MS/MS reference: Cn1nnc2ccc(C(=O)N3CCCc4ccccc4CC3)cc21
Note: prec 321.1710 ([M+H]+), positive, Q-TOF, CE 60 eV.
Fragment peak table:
Ion m/z | 77.0388 | 78.0340 | 91.0546 | 104.0503 | 115.0545 | 117.0708 | 133.0644
Relative intensity | 15 | 5 | 6 | 17 | 5 | 6 | 100
Ion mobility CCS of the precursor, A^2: 176.2
